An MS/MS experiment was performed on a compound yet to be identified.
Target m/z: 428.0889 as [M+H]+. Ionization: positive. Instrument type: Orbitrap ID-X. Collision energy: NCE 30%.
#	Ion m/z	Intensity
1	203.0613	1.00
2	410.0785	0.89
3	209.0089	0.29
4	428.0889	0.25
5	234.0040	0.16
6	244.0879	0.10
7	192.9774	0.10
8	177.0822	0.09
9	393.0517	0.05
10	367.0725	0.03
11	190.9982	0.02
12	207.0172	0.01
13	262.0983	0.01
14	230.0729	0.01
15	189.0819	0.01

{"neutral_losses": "H2O (water) to 410.0785", "formula": "C21H18FN3O2S2", "smiles": "Cn1nc(-c2ccc(F)cc2)cc1C(=O)NCC(O)c1ccc(-c2cccs2)s1"}
